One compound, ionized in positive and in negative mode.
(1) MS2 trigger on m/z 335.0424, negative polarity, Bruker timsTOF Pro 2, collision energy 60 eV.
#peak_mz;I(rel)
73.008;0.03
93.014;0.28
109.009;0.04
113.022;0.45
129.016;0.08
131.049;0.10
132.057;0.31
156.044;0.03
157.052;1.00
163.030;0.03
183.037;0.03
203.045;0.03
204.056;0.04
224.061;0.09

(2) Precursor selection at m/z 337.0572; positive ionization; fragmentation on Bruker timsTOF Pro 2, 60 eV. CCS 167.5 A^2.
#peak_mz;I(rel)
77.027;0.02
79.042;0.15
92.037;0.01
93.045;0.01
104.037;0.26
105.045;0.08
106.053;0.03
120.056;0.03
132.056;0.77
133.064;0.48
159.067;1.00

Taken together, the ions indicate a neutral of 336.0497 from 335.0424 as [M-H]-; 336.0499 from 337.0572 as [M+H]+.
FORMULA	C14H10F2N4O2S
FRAGMENTS	from the [M-H]- precursor, 157.052 C8H5N4-, 113.022 C6H3F2-, 93.014 C6H2F-, 73.008 C6H-
SMILES	O=S(=O)(Nc1cnccc1-n1cccn1)c1cccc(F)c1F
